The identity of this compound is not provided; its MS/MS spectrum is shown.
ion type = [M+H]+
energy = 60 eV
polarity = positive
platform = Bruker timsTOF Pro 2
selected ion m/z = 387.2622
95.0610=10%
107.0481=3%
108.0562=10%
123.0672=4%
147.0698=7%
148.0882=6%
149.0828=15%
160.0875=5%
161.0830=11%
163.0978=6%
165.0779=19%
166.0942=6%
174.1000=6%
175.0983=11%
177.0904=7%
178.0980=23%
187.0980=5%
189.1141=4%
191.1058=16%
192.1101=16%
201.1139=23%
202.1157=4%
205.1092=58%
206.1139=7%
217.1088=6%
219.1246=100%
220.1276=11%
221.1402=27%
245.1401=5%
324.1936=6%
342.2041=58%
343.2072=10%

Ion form [M+H]+; neutral M computed as 387.2622 - 1.0073 = 386.2549.
Candidate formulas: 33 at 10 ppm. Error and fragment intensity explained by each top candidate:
C16H31FN8O2 -1.2 ppm, 30%
C19H30N8O +1.7 ppm, 85%
C19H38N4S2 +2.9 ppm, 61%
C16H34N8OS -7.0 ppm, 31%
C19H35FN4OS +8.7 ppm, 36%
m/z 178.0980 cannot arise from C19H38N4S2, but from C19H30N8O it is readily C9H12N3O+.
Most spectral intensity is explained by C19H30N8O; it sits at +1.7 ppm with RDBE 9.
Interpretation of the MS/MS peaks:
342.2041 C17H24N7O+, loss of dimethylamine or ethylamine (C2H7N)
221.1402 C11H17N4O+, loss of C8H14N4
219.1246 C11H15N4O+, loss of C8H16N4
205.1092 C10H13N4O+, loss of C9H18N4
178.0980 C9H12N3O+, loss of C10H19N5
Taken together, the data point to CN(C)CC1CC(O)CN1c1cc(N2CCN(c3cnn(C)c3)CC2)ncn1 (C19H30N8O).
